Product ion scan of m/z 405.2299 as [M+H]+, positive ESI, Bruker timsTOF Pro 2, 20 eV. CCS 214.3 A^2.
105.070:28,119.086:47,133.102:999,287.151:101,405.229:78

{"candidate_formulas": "C24H28N4O2 (+3.5 ppm), C14H32N10S2 (-6.6 ppm), C15H35F2N4O2PS (+9.9 ppm); 78 CHNOPSFCl formulas within 10 ppm", "formula": "C24H28N4O2", "groups": "amide; benzene ring; pyrazole", "smiles": "c1ccccc1C(C)(C)NC(=O)C(=O)Nc1ccnn1Cc1ccc(C(C)C)cc1"}
